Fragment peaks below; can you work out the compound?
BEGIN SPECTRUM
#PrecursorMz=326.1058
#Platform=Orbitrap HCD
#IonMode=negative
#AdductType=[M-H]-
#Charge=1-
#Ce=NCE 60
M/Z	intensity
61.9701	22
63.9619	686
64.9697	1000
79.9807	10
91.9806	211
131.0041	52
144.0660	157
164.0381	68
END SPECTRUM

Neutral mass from [M-H]-: 326.1058 + 1.0073 = 327.1131 Da.
Formula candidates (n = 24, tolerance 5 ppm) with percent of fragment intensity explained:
C9H22N5O4PS +0.2 ppm, 100%
C10H22ClN5O3S -0.3 ppm, 100%
C13H23F2NO2S2 -2.3 ppm, 97%
C15H21NO5S -3.0 ppm, 100%
C13H20F3NO3S +4.5 ppm, 100%
Result: C15H21NO5S (-3.0 ppm, RDBE 6). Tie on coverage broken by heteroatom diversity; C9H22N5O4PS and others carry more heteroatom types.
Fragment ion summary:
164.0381 C5H10NO3S-, loss of C10H10O2
144.0660 C6H10NO3-, loss of C9H10O2S
131.0041 C4H5NO2S-, loss of C11H15O3
91.9806 CH2NO2S-, loss of C14H18O3
64.9697 HO2S-, loss of C15H19NO3
63.9619 O2S-, loss of C15H20NO3
Substructures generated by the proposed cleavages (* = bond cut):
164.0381 *C1(OC)CCN(S(*)(=O)=O)C1
144.0660 *N1CCC(OC)(C(=O)O)C1
The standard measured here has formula C15H21NO5S and structure COC1(C(=O)O)CCN(S(=O)(=O)Cc2c(C)cccc2C)C1.
